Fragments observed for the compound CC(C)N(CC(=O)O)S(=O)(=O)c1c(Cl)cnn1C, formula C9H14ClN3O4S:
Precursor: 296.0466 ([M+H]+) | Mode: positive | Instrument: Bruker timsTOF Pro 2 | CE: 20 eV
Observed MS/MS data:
(109.991 31)
(117.022 451)
(178.969 163)
(196.980 20)
(207.995 876)
(254.001 999)
(296.047 797)
Collision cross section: 156.3
